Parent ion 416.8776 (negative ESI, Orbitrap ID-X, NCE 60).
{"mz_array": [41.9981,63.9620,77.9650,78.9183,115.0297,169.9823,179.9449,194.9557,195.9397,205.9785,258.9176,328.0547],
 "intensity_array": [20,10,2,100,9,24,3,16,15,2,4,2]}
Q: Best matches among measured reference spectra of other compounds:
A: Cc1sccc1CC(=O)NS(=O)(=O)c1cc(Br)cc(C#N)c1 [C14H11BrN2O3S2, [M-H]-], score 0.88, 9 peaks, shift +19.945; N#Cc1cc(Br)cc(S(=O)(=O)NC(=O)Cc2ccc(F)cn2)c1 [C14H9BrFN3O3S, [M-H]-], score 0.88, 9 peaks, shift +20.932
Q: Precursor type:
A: [M-H]-
Q: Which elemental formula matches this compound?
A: C13H8BrClN2O3S2
Q: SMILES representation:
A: N#Cc1cc(Br)cc(S(=O)(=O)NC(=O)Cc2ccc(Cl)s2)c1
